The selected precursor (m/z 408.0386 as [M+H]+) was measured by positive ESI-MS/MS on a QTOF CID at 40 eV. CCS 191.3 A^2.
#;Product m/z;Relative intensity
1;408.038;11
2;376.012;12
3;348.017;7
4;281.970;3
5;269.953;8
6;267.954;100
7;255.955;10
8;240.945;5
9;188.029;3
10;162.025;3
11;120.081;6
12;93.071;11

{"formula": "C17H18BrN3O2S", "neutral_losses": "CH4O (methanol) to 376.012", "smiles": "COC(=O)C1CC12CCN(c1ccc(-c3ccc(Br)s3)nn1)CC2", "name": "methyl 6-[6-(5-bromothiophen-2-yl)pyridazin-3-yl]-6-azaspiro[2.5]octane-1-carboxylate"}
